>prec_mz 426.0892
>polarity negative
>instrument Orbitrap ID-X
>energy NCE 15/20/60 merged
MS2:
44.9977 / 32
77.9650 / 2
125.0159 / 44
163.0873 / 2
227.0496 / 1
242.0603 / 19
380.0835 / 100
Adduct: [M+HCOO]-
Computed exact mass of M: 381.0914
Formulas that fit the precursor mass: C15H22ClFNO5P (+0.5 ppm), C23H12FN3O2 (-0.9 ppm), C17H20ClN3O3S (-1.0 ppm), C14H15N5O8 (-2.8 ppm); 73 CHNOPSFCl formulas within 5 ppm
What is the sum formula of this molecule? C17H20ClN3O3S
What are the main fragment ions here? 380.0835 C17H19ClN3O3S-, 242.0603 C9H12N3O3S-, 125.0159 C7H6Cl-
RDB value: 9
Proposed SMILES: CN1CCCn2cc(S(=O)(=O)NCCc3ccc(Cl)cc3)cc2C1=O
Can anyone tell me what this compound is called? N-[2-(4-CHLOROPHENYL)ETHYL]-2-METHYL-1-OXO-1H,2H,3H,4H,5H-PYRROLO[1,2-A][1,4]DIAZEPINE-8-SULFONAMIDE
